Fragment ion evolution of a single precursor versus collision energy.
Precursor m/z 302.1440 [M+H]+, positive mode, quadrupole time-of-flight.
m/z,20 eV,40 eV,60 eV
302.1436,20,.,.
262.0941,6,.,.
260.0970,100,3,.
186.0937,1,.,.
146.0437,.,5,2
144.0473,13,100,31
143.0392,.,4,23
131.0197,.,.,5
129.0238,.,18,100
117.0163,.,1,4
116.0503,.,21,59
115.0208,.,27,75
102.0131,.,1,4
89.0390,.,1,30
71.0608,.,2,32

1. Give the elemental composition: C15H19N5S
2. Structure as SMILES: CC(C)n1c(SCc2ccccc2C#N)nnc1N(C)C
